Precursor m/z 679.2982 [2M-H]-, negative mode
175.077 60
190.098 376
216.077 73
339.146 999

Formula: C18H20N4O3
Fragments: 339.146 C18H19N4O3-; 216.077 C11H10N3O2-; 190.098 C10H12N3O-
Smiles: COc1ccc(NC(=O)Cc2c(C)nc3c(c2C)c(=O)[nH]n3C)cc1
Instrument: Bruker timsTOF Pro 2
Collision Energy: 40 eV
Ccs: 261.1
